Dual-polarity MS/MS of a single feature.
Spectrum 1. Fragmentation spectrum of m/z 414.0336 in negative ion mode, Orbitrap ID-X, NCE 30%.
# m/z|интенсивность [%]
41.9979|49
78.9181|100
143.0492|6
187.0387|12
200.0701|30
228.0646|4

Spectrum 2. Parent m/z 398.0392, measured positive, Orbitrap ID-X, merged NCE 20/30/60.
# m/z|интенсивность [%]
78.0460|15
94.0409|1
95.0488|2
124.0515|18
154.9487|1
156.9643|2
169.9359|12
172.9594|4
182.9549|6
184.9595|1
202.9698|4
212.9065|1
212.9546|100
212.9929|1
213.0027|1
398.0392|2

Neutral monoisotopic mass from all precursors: 415.0409 from 414.0336 as [M-H]-, 415.0425 from 398.0392 as [M+H-H2O]+.
1. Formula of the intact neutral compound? C20H18BrNO4
2. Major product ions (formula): from the [M+H-H2O]+ precursor, 212.9546 C8H6BrO2+; 172.9594 C6H6BrO+; 169.9359 C6H3BrO+; 78.0460 C6H6+
3. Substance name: 2-bromo-N-{2-[4-(furan-2-yl)phenyl]-2-hydroxyethyl}-5-methoxybenzamide
4. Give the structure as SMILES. COc1ccc(Br)c(C(=O)NCC(O)c2ccc(-c3ccco3)cc2)c1
